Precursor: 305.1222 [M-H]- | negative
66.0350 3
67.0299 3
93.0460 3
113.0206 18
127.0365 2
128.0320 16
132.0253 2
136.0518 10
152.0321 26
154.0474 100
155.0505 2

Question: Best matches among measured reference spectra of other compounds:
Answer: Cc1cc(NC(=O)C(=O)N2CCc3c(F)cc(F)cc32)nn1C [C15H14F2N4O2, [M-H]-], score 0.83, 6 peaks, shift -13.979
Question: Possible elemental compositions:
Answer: C7H18ClF3N8 (-0.1 ppm), C15H16F2N4O (+0.8 ppm), C17H22O3S (+1.7 ppm), C12H22F4O2S (+5.9 ppm); 35 CHNOPSFCl formulas within 10 ppm
Question: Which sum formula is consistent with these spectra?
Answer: C15H16F2N4O
Question: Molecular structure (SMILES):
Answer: O=C(c1cc[nH]n1)N1CCCN(c2ccc(F)c(F)c2)CC1
Question: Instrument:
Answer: Bruker timsTOF Pro 2
Question: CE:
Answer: 40 eV
Question: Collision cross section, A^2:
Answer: 169.6
